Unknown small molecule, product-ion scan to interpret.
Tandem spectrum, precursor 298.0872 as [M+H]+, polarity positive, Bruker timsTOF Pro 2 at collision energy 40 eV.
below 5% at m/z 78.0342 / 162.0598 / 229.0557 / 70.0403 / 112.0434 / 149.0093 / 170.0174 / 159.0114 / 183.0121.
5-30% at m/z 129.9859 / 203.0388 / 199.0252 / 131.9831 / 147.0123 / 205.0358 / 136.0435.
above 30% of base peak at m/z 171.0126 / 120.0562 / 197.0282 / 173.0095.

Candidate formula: C12H13ClFN5O. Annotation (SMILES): COC1CC(c2ncn[nH]2)N(c2ncc(Cl)cc2F)C1.
